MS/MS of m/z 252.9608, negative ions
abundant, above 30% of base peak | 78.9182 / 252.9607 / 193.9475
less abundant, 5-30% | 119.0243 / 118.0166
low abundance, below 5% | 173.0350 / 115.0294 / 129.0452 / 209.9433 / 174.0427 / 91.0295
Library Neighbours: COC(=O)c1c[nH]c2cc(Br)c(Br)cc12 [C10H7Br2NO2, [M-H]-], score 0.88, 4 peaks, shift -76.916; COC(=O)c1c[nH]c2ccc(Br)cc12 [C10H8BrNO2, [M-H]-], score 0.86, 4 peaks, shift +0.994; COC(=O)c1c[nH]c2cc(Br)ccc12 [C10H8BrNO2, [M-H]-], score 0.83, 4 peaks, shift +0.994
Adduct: [M-H]-
Formula: C9H7BrN2O2
Fragments: 193.9475 C7H3BrN2-; 173.0350 C9H5N2O2-; 115.0294 C7H3N2-; 78.9182 Br-
Diagnostic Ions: 78.9182 = bromide
Name: methyl 4-bromo-1H-indazole-6-carboxylate
Smiles: COC(=O)c1cc(Br)c2cn[nH]c2c1
Instrument: Orbitrap ID-X
Collision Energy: 45% (normalized)
